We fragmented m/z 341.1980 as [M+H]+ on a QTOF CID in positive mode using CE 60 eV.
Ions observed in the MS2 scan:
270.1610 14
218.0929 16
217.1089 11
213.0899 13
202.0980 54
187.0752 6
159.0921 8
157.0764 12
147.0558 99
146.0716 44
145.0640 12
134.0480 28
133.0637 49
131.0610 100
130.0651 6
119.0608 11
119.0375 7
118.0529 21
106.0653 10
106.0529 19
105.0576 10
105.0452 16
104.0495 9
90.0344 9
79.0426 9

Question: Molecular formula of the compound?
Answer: C19H24N4O2
Question: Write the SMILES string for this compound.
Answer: CC(C)CC1CC1c1nc(-c2ccc(N3CCCNC3=O)cc2)no1
